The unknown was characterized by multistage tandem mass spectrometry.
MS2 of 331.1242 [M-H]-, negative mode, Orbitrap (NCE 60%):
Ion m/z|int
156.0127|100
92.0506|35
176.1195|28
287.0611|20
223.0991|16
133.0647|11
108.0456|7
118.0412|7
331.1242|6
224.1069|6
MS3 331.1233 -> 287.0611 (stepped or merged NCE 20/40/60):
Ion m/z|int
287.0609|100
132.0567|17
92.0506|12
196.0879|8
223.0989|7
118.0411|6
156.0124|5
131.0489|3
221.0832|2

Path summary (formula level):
C16H19N4O2S- -(C3H8)-> C13H11N4O2S-
Question: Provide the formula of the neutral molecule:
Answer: C16H20N4O2S
Question: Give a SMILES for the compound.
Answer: C1CCCCN1c1ccc(NS(=O)(=O)c2ccc(C)nc2)cn1
